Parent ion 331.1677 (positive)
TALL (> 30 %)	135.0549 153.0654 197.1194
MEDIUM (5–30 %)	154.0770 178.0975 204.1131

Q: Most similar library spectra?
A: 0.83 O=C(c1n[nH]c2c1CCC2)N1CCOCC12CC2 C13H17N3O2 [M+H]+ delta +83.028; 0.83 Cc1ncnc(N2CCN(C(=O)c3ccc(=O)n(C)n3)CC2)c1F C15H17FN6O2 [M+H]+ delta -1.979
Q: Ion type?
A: [M+H]+
Q: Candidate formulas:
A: C16H19FN6O (0.0 ppm), C18H23ClN4 (-2.1 ppm), C12H28Cl2N4O2 (+4.5 ppm), C13H25F3N2O2S (+4.7 ppm); 25 CHNOPSFCl formulas within 5 ppm
Q: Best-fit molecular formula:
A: C16H19FN6O
Q: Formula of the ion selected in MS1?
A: C16H20FN6O+
Q: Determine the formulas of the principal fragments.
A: 204.1131 C11H14N3O+; 197.1194 C9H14FN4+; 135.0549 C7H7N2O+
Q: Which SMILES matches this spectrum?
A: Cc1ncnc(N2CCN(C(=O)c3cc(C4CC4)[nH]n3)CC2)c1F
Q: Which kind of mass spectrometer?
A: Orbitrap ID-X
Q: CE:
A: NCE 45
